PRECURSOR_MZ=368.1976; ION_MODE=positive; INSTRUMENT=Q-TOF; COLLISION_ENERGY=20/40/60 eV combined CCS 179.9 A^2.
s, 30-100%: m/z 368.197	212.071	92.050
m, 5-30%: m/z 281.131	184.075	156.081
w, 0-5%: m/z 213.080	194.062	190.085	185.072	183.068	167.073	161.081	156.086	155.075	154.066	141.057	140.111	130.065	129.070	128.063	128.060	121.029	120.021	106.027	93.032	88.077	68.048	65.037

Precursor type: [M+H]+
What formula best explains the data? C21H25N3O3
Product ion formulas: 212.071 C13H10NO2+; 156.081 C11H10N+; 92.050 C6H6N+
Inferred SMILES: O=C(c1cccc(OCc2cccnc2)c1)N1CCC(N2CCOCC2)C1
